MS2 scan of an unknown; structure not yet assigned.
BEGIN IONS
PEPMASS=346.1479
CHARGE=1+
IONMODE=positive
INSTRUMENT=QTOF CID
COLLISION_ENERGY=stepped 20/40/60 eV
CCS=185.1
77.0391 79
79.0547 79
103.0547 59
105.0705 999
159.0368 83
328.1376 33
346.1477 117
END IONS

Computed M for [M+H]+: 346.1479 - 1.0073 = 345.1406
Taking C17H17F2N5O from the 59 candidates at 10 ppm (+1.5 ppm error, RDBE 11).
Fragment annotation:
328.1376 C17H16F2N5+, loss of water (H2O)
159.0368 C6H5F2N2O+, loss of C11H13N3
103.0547 C8H7+, loss of C9H11F2N5O
79.0547 C6H7+, loss of C11H11F2N5O
77.0391 C6H5+, loss of C11H13F2N5O; phenyl
Pieces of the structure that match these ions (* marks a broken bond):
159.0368 *C(=O)c1ccn(CC(F)F)n1
103.0547 *Cc1ccc(C)cc1
79.0547 *c1ccc(*)cc1
77.0391 *c1ccc(*)cc1
Annotation: Cc1ccc(Cn2nccc2NC(=O)c2ccn(CC(F)F)n2)cc1, C17H17F2N5O
